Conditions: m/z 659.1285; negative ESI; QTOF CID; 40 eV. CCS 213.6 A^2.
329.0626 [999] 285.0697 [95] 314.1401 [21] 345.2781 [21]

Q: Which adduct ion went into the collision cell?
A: [2M-H]-
Q: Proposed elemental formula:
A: C16H14N2O4S
